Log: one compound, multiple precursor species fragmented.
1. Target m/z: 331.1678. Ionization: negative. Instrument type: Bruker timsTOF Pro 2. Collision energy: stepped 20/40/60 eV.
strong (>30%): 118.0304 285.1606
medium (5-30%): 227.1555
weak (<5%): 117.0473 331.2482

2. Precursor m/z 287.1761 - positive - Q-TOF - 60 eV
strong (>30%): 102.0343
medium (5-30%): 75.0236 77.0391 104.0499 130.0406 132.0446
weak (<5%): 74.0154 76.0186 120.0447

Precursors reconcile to 286.1696 from 331.1678 as [M+HCOO]-, 286.1688 from 287.1761 as [M+H]+.
Write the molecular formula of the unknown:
C17H22N2O2
What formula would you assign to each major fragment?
from the [M+H]+ precursor, 132.0446 C8H6NO+; 104.0499 C7H6N+; 102.0343 C7H4N+; 77.0391 C6H5+; 75.0236 C6H3+
Structural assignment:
N#Cc1cccc(OCC(=O)NC2CCCCCCC2)c1
